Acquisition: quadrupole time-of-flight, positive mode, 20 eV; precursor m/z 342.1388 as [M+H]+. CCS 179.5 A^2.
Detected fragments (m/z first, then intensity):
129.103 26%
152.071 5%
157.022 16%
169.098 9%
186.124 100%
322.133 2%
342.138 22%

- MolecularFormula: C16H21ClFN3O2
- Can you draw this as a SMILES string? CC(NCC(=O)N1CCCC(C(N)=O)C1)c1ccc(F)c(Cl)c1
- Proper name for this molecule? 1-(2-{[1-(3-chloro-4-fluorophenyl)ethyl]amino}acetyl)piperidine-3-carboxamide
